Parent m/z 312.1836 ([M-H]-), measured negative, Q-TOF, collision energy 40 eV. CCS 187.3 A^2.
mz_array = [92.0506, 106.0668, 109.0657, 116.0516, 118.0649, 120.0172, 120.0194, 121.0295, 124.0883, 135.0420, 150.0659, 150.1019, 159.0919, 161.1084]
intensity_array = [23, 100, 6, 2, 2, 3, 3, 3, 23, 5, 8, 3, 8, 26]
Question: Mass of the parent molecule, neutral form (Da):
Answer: 313.1903
Question: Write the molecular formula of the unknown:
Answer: C17H23N5O
Question: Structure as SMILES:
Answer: CCc1cc(NC(=O)N2CCN(c3ccccc3)CC2)n(C)n1
Question: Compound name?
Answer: N-(3-ethyl-1-methyl-1H-pyrazol-5-yl)-4-phenylpiperazine-1-carboxamide
